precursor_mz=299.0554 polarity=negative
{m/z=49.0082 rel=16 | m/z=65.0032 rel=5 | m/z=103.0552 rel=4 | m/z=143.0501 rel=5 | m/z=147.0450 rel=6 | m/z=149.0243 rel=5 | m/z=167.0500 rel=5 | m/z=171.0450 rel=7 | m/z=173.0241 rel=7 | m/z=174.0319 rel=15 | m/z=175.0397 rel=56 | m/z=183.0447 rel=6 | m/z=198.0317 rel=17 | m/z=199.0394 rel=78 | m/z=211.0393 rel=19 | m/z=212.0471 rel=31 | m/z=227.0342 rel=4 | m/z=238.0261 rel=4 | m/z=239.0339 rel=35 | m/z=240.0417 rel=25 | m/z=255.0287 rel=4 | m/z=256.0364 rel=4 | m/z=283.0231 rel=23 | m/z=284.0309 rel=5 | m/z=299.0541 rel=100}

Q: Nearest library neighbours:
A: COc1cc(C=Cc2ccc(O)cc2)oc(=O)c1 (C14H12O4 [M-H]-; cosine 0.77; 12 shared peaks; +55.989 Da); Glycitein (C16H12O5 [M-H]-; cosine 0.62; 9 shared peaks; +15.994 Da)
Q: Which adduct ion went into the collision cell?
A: [M-H]-
Q: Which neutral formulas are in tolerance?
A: C12H16F4S2 (-0.9 ppm), C10H5FN10O (-1.7 ppm), C16H12O6 (-2.4 ppm); 29 CHNOPSFCl formulas within 5 ppm
Q: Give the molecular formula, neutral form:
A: C16H12O6
Q: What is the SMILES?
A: COc1cc(O)cc2occ(-c3ccc(O)cc3O)c(=O)c12
Q: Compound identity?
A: Barpisoflavone A
Q: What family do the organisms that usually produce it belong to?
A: Fabaceae
Q: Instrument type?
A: Orbitrap ID-X, MSn scans merged into one pseudo-MS2
Q: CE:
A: NCE 20/40/45/60 merged
